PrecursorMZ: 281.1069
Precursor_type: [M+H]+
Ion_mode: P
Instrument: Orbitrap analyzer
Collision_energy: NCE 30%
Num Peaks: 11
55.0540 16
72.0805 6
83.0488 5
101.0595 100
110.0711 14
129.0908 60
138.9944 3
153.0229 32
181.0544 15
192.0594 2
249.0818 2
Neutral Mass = 280.0994
Precursor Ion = C12H17N4O2S+
Fragments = 181.0544 C7H9N4S+, 153.0229 C5H5N4S+, 129.0908 C7H13O2+, 101.0595 C5H9O2+, 55.0540 C4H7+
Formula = C12H16N4O2S
Rdbe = 7
Groups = ester; thioether; imidazole; pyrimidine
Smiles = CCOC(=O)CCC(C)Sc1nc2ncncc2[nH]1
